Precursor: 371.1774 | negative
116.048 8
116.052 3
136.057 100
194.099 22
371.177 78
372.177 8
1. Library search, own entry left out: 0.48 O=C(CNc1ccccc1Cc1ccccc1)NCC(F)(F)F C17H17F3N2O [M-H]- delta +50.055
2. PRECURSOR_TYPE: [M-H]-
3. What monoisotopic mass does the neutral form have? 372.1849
4. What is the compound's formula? C21H25FN2O3
5. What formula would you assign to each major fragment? 194.099 C11H13FNO-, 136.057 C8H7FN-
6. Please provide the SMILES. COCc1cccc(C(=O)NCC(c2cccc(F)c2)N2CCOCC2)c1
7. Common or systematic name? N-[2-(3-fluorophenyl)-2-(morpholin-4-yl)ethyl]-3-(methoxymethyl)benzamide
8. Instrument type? Bruker timsTOF Pro 2
9. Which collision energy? stepped 20/40/60 eV
10. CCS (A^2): 196.4
